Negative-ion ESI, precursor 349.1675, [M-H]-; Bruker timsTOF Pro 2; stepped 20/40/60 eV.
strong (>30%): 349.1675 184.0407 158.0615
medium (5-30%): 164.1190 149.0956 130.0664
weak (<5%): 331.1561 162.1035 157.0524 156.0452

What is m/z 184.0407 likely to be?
C11H6NO2-
Neutral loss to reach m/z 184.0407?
C9H15N3
Candidate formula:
C20H22N4O2
How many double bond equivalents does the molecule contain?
12
Functional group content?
amide, benzene ring, pyridine, pyrazole
Which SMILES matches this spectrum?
Cn1nc(C2CCCC2)cc1NC(=O)Cc1cc2ccccc2[nH]c1=O
